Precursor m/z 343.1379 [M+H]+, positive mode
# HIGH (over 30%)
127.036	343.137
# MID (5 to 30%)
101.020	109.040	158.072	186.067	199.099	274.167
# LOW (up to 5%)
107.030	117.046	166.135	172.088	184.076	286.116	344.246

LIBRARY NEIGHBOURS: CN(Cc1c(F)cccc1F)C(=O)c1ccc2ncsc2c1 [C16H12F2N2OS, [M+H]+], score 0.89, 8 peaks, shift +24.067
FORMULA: C18H16F2N4O
SMILES: CN(Cc1ccc(F)c(F)c1)C(=O)c1ccc(-c2ncn(C)n2)cc1
INSTRUMENT: Bruker timsTOF Pro 2
COLLISION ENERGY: stepped 20/40/60 eV
CCS: 183.9
